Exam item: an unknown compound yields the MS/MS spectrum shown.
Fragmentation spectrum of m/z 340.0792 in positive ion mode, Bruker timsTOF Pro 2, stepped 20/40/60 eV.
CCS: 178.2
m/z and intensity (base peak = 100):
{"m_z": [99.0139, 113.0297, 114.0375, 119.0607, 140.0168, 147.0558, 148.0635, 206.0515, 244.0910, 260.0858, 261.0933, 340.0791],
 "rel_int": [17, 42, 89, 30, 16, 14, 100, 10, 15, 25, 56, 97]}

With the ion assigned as [M+H]+, the free molecule has mass 340.0792 - 1.0073 = 339.0719.
Within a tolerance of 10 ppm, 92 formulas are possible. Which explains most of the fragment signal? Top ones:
C12H11F2N7OS +1.6 ppm, 77%
C9H12F3N7O2S -1.8 ppm, 86%
C14H17N3O3S2 +2.3 ppm, 100%
C10H16F2N5O2PS -3.3 ppm, 86%
C11H16ClF2N5OS -3.8 ppm, 83%
Going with C14H17N3O3S2 here - most fragments fit it, +2.3 ppm off, RDBE 8.
Can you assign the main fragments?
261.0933 C13H15N3OS+, loss of CH3O2S
260.0858 C13H14N3OS+, loss of CH4O2S
148.0635 C8H8N2O+, loss of C6H10NO2S2
119.0607 C7H7N2+, loss of C7H11NO3S2
114.0375 C5H8NS+, loss of C9H10N2O3S
113.0297 C5H7NS+, loss of C9H11N2O3S
99.0139 C4H5NS+, loss of C10H13N2O3S
Formula C14H17N3O3S2 - structure CCc1ncc(C(=O)Nc2ccccc2N(C)S(C)(=O)=O)s1.
